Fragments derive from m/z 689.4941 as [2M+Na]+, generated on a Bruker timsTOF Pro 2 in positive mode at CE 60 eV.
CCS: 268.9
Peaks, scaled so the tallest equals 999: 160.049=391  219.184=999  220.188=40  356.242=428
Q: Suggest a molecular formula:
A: C18H31N5O
Q: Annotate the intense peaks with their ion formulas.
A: 356.242 C18H31N5NaO+, 219.184 C12H24N2Na+, 160.049 C6H7N3NaO+
Q: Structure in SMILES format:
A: O=C(NCCn1cccn1)N1CCCN(CC2CCCCC2)CC1
Q: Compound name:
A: 4-(cyclohexylmethyl)-N-[2-(1H-pyrazol-1-yl)ethyl]-1,4-diazepane-1-carboxamide
